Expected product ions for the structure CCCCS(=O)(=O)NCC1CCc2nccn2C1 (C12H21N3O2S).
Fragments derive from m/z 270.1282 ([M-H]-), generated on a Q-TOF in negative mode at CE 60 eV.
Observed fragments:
S [>30%]:
63.9636 [O2S-]; 64.9718 [HO2S-]
M [5-30%]:
80.0390 [C4H4N2-]; 91.9814 [CH2NO2S-]; 121.0769 [C7H9N2-]
CCS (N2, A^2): 167.4
